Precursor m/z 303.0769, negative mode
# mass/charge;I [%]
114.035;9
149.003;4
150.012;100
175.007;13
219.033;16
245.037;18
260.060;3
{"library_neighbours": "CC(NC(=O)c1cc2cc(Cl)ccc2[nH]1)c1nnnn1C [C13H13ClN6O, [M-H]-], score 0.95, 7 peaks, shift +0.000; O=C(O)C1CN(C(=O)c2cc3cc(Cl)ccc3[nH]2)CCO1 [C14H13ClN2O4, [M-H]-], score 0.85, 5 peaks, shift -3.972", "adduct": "[M-H]-", "formula": "C13H13ClN6O", "fragments": "245.037 C10H6ClN6-, 219.033 C11H8ClN2O-, 175.007 C9H4ClN2-, 150.012 C8H5ClN-, 114.035 C8H4N-", "smiles": "CC(NC(=O)c1cc2ccc(Cl)cc2[nH]1)c1nnnn1C", "name": "6-chloro-N-[1-(1-methyl-1H-1,2,3,4-tetrazol-5-yl)ethyl]-1H-indole-2-carboxamide", "instrument": "Bruker timsTOF Pro 2", "collision_energy": "40 eV", "ccs": "170.5"}
